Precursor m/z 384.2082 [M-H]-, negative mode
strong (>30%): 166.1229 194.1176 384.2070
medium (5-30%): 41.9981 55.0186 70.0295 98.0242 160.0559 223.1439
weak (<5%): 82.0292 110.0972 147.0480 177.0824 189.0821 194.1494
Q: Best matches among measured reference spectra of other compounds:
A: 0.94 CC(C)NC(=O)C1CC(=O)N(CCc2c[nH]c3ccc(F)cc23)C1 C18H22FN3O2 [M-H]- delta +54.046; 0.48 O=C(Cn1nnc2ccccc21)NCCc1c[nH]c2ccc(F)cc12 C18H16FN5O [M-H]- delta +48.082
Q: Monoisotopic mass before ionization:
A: 385.2166
Q: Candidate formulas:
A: C17H31N5O3S (+1.9 ppm), C15H36N3O4PS (-2.4 ppm), C22H28FN3O2 (-2.8 ppm), C10H25F6N9 (+4.6 ppm); 28 CHNOPSFCl formulas within 5 ppm
Q: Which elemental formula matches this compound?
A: C22H28FN3O2
Q: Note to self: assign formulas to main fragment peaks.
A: 223.1439 C12H19N2O2-, 194.1176 C11H16NO2-, 166.1229 C10H16NO-, 160.0559 C10H7FN-, 41.9981 CNO-
Q: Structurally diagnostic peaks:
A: 41.9981 = cyanate
Q: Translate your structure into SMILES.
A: O=C(NC1CCCCCC1)C1CC(=O)N(CCc2c[nH]c3ccc(F)cc23)C1
Q: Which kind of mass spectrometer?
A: Orbitrap ID-X, MSn scans merged into one pseudo-MS2
Q: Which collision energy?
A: merged NCE 20/40/45/60
